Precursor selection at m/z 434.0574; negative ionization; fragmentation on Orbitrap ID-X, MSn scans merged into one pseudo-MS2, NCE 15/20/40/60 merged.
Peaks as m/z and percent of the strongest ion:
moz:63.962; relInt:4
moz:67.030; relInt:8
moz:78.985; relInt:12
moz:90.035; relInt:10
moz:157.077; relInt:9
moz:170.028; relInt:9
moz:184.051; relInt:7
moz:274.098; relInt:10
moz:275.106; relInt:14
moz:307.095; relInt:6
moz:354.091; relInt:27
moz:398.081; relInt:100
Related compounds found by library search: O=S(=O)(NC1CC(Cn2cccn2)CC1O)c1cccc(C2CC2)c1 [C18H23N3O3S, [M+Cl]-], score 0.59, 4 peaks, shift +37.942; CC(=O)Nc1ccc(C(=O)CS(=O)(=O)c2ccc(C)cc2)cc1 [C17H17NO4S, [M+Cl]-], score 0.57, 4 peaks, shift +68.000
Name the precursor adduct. [M+Cl]-
Anyone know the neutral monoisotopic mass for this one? 399.0889
Composition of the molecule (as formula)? C19H17N3O5S
Which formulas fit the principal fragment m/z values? 398.081 C19H16N3O5S-, 354.091 C18H16N3O3S-, 78.985 CH3O2S-
What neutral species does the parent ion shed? ClH (hydrogen chloride) to 398.081
What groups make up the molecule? carboxylic acid, amide, sulfone, benzene ring, pyrazole
Resolved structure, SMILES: C(=O)(Nc1cc(C(=O)O)cc(S(C)(=O)=O)c1)c1ccc(Cn2cccn2)cc1
